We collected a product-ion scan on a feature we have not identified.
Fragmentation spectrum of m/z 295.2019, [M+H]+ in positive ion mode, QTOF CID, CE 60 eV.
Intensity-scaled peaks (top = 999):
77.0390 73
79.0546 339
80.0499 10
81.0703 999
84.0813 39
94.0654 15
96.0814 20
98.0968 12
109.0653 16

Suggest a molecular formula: C16H26N2O3. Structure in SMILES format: N1(C(=O)C2CCC(C(=O)OC)CC2)CC2CN(C)CC2C1. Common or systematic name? methyl (1r,4r)-4-[(3aR,6aS)-5-methyl-octahydropyrrolo[3,4-c]pyrrole-2-carbonyl]cyclohexane-1-carboxylate.
